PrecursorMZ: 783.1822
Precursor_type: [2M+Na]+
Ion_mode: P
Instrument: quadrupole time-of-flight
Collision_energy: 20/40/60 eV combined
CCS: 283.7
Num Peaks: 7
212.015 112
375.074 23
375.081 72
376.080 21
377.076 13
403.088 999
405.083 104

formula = C16H20N4O3S2
smiles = Cc1nnsc1C(=O)Nc1ccc(S(=O)(=O)N2CCC(C)CC2)cc1
